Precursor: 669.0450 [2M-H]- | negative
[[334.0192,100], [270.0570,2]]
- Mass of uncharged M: 335.0264
- Proposed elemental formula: C15H10FNO5S
- Which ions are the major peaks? 334.0192 C15H9FNO5S-
- Elucidated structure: O=c1ccc2cc(S(=O)(=O)Nc3cc(O)cc(F)c3)ccc2o1
- Which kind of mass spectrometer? Bruker timsTOF Pro 2
- Collision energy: 20/40/60 eV combined
- Collision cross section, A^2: 284.0
